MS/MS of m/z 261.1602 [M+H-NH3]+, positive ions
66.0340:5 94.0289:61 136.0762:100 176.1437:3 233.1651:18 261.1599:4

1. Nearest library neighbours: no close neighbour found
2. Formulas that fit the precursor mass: C15H23N3O2 (+1.6 ppm), C13H28NO3P (-4.4 ppm), C14H28ClNO2 (-5.0 ppm), C8H20FN9O (+7.2 ppm); 7 CHNOPSFCl formulas within 10 ppm
3. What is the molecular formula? C15H23N3O2
4. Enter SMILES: CC(C)n1cccc1C(=O)N(C)C1(C(N)=O)CCCC1
5. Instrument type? Bruker timsTOF Pro 2
6. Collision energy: 20/40/60 eV combined
7. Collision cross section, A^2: 159.0
